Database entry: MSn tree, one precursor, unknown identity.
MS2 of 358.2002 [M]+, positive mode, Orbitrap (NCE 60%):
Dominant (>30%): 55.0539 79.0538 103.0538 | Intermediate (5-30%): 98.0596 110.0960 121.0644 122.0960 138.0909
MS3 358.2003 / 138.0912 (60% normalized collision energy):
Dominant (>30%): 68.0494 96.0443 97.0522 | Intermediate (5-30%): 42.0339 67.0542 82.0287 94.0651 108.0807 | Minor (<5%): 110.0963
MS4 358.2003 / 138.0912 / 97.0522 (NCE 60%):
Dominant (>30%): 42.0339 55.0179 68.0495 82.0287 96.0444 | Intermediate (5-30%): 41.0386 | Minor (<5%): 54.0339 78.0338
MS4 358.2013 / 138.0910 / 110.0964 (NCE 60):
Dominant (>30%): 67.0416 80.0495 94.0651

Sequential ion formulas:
C21H28NO4+, minus C13H16O3 gives C8H12NO+, minus C3H5 gives C5H7NO+
C21H28NO4+, minus C13H16O3 gives C8H12NO+, minus CO gives C7H12N+
From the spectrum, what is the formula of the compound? C21H28NO4+
What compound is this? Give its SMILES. C[N+]1(CC2CC2)C2CC(OC(=O)C(CO)c3ccccc3)CC1C1OC12
Identified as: cimetropium
